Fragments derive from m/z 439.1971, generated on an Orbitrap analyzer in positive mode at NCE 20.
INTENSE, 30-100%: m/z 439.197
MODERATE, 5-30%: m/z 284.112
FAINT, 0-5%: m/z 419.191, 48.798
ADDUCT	[M+H]+
CANDIDATE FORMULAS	C23H34O4S2 (-0.1 ppm), C19H22F4N8 (-1.2 ppm), C22H29F2N2O3P (+3.3 ppm); 88 CHNOPSFCl formulas within 5 ppm
FORMULA	C19H22F4N8
SMILES	CCc1ncnc(N(C)CC2CCN(c3ccc4nnc(C(F)(F)F)n4n3)CC2)c1F
